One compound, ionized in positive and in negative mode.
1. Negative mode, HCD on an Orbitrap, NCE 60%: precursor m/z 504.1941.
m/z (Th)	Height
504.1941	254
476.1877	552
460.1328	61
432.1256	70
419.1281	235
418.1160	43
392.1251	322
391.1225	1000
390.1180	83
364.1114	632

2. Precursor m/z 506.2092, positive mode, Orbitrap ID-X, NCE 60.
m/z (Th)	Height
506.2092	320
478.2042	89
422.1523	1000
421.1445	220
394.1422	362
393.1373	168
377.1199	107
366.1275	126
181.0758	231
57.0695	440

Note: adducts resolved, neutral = 505.2014 from 504.1941 as [M-H]-, 505.2019 from 506.2092 as [M+H]+.
FORMULA	C29H24FN7O
FRAGMENTS	from the [M-H]- precursor, 460.1328 C26H15FN7O-, 392.1251 C22H14N7O-
SMILES	CC(C)CC(=O)Nc1cncc(-c2ccc3[nH]nc(-c4nc5c(-c6cccc(F)c6)cncc5[nH]4)c3c2)c1
NAME	Adavivint
